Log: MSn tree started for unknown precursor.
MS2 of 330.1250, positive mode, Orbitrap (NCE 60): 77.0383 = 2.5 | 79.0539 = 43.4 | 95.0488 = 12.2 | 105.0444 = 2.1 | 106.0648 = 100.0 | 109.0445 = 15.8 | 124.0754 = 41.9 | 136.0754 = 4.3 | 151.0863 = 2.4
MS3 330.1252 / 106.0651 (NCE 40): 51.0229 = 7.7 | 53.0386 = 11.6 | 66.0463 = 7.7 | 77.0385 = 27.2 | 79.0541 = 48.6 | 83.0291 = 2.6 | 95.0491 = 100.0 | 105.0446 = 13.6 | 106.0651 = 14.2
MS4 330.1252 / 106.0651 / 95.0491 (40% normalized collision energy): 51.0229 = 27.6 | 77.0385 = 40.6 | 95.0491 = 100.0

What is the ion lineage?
C17H17FN3O3+, minus C10H9FN2O3 gives C7H8N+
What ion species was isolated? [M+H]+
So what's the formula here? C17H16FN3O3
Structural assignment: c1cc(C)nc(Cn2c(Cc3ccc(F)cc3)noc2=O)c1OC
